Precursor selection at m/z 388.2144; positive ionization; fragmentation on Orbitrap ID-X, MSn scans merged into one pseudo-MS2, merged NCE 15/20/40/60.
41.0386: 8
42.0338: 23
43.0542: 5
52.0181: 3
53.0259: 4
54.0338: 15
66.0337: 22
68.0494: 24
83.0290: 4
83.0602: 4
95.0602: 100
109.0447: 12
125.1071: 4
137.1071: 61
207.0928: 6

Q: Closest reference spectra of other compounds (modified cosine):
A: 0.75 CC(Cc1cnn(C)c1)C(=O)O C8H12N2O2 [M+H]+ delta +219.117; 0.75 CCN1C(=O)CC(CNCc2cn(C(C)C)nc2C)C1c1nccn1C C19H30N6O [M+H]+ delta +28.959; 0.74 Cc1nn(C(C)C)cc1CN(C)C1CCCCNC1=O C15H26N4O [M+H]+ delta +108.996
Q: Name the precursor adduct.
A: [M+H]+
Q: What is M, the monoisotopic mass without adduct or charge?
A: 387.2071
Q: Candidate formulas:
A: C20H26FN5O2 (+0.2 ppm), C13H34N5O4PS (+0.5 ppm), C17H27F2N5O3 (-2.8 ppm), C16H35Cl2N3O3 (+4.1 ppm); 29 CHNOPSFCl formulas within 5 ppm
Q: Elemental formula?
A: C20H26FN5O2
Q: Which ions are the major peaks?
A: 137.1071 C8H13N2+; 95.0602 C5H7N2+; 68.0494 C4H6N+; 66.0337 C4H4N+; 42.0338 C2H4N+
Q: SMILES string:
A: CCCn1cc(CNC(=O)CN2CCN(Cc3ccc(F)cc3)C2=O)c(C)n1
Q: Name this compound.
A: 2-{3-[(4-FLUOROPHENYL)METHYL]-2-OXOIMIDAZOLIDIN-1-YL}-N-[(3-METHYL-1-PROPYL-1H-PYRAZOL-4-YL)METHYL]ACETAMIDE
